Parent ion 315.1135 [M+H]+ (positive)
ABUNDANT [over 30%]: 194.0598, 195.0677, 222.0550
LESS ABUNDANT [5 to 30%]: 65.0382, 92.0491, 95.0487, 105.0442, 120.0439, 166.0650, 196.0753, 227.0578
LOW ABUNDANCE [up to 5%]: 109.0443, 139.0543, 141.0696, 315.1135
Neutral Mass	314.1055
Candidate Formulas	C12H16ClFN6O (+1.3 ppm), C20H14N2O2 (+2.2 ppm), C12H24ClO5P (+3.9 ppm); 30 CHNOPSFCl formulas within 5 ppm
Formula	C20H14N2O2
Smiles	O=C(Nc1ccccc1)c1ccc(-c2nc3ccccc3o2)cc1
Instrument	Orbitrap ID-X
Collision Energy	NCE 60%
